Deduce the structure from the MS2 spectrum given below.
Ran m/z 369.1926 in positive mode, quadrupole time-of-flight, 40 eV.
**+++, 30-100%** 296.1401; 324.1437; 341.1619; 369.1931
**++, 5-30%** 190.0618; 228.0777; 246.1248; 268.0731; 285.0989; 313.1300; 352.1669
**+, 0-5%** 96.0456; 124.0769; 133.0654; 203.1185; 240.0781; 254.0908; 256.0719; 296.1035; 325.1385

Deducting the [M+H]+ adduct from the precursor gives 369.1926 - 1.0073 = 368.1853 Da.
10 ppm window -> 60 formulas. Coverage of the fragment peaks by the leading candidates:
C13H24N10OS -0.6 ppm, 83%
C11H26FN8O3P +1.0 ppm, 82%
C20H24N4O3 +1.3 ppm, 83%
Parsimony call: C20H24N4O3 (+1.3 ppm, RDBE 11) beats C13H24N10OS, which covers the fragments equally but needs more heteroatom kinds.
Consistent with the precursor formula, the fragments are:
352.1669 C20H22N3O3+, loss of ammonia (H3N)
341.1619 C18H21N4O3+, loss of ethylene (C2H4)
313.1300 C16H17N4O3+, loss of C4H8
296.1401 C17H18N3O2+, loss of C3H7NO
285.0989 C14H13N4O3+, loss of C6H12
268.0731 C14H10N3O3+, loss of C6H15N
246.1248 C13H16N3O2+, loss of C7H9NO
228.0777 C12H10N3O2+, loss of C8H15NO
190.0618 C9H8N3O2+, loss of C11H17NO
Fragment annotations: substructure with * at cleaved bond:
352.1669 *C(=O)c1ccc(NC(=O)c2coc(C3CCC3)n2)cc1N1CCCCC1
313.1300 *c1nc(C(=O)Nc2ccc(C(N)=O)c(N3CCCCC3)c2)co1
246.1248 *C(=O)Nc1ccc(C(N)=O)c(N2CCCCC2)c1
Correct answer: NC(=O)c1ccc(NC(=O)c2coc(C3CCC3)n2)cc1N1CCCCC1 with formula C20H24N4O3
